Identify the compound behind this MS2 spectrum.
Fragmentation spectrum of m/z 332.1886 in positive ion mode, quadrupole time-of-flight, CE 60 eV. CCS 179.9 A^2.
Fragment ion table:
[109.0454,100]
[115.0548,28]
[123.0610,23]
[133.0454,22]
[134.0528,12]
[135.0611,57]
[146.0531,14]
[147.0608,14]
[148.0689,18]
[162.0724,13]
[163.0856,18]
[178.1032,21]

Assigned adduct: [M+H]+. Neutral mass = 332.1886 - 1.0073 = 331.1813 Da.
Neutral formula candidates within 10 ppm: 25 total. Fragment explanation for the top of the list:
C17H22FN5O +1.5 ppm, 100%
C14H23F2N5O2 -2.0 ppm, 77%
C15H27FN3O2P -3.5 ppm, 72%
C14H26FN5OS -8.7 ppm, 73%
In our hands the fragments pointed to C17H22FN5O: +1.5 ppm, RDBE 9.
With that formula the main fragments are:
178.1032 C11H13FN+, loss of C6H10N4O
162.0724 C10H9FN+, loss of C7H14N4O
148.0689 C10H9F+, loss of C7H14N5O
147.0608 C10H8F+, loss of C7H15N5O
146.0531 C10H7F+, loss of C7H16N5O
135.0611 C9H8F+, loss of C8H15N5O
133.0454 C9H6F+, loss of C8H17N5O
123.0610 C8H8F+, loss of C9H15N5O
109.0454 C7H6F+, loss of C10H17N5O; fluorobenzyl
Fragment-to-structure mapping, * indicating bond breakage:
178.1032 *N1CCC(C)C1c1cccc(F)c1
162.0724 *C1CCN(*)C1c1cccc(F)c1
148.0689 *CC(C)C(*)c1cccc(F)c1
147.0608 *CC(C)C(*)c1cccc(F)c1
On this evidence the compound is N-[(1-ethyl-1H-1,2,3-triazol-4-yl)methyl]-2-(3-fluorophenyl)-3-methylpyrrolidine-1-carboxamide (C17H22FN5O), SMILES CCn1cc(CNC(=O)N2CCC(C)C2c2cccc(F)c2)nn1.
